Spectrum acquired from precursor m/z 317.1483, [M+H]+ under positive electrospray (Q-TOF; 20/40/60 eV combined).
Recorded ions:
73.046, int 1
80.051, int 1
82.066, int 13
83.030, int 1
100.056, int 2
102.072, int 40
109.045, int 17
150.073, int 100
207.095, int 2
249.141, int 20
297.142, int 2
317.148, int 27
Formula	C15H19F3N2O2
Smiles	CN(Cc1ccc(F)cc1)C(=O)CN1CCC(OC(F)F)C1
